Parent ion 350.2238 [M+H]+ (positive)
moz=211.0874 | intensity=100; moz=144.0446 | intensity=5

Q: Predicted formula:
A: C22H27N3O
Q: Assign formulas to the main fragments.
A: 211.0874 C13H11N2O+; 144.0446 C9H6NO+
Q: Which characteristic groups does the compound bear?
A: amide; nitrile; benzene ring; indole
Q: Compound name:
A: 1-(3-cyanopropyl)-N-cyclohexyl-N-cyclopropyl-1H-indole-3-carboxamide
Q: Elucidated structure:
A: N#CCCCn1cc(C(=O)N(C2CCCCC2)C2CC2)c2ccccc21
Q: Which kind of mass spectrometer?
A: Bruker timsTOF Pro 2
Q: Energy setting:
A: 40 eV
Q: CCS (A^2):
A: 185.9
